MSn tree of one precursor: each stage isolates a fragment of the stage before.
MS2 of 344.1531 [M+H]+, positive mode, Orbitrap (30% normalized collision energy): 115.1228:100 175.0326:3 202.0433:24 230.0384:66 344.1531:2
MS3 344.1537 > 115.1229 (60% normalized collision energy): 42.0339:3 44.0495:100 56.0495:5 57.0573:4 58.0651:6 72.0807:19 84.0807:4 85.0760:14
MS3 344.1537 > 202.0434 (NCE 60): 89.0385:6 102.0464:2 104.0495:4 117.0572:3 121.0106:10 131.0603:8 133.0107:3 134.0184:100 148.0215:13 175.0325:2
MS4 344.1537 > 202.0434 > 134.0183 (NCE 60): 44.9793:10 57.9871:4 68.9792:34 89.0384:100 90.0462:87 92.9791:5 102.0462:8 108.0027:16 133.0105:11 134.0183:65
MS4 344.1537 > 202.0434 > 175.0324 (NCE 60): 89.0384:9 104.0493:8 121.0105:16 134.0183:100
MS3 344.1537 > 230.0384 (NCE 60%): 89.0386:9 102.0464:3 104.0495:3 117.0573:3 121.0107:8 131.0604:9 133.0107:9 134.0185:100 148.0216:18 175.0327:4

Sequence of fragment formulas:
C17H22N5OS+ -(C11H7N3OS)-> C6H15N2+
C17H22N5OS+ -(C7H14N2O)-> C10H8N3S+ -(CHN)-> C9H7N2S+
C17H22N5OS+ -(C6H14N2)-> C11H8N3OS+
Formula	C17H21N5OS
Smiles	CCN1CCN(C(c2ccccc2)c2sc3ncnn3c2O)CC1
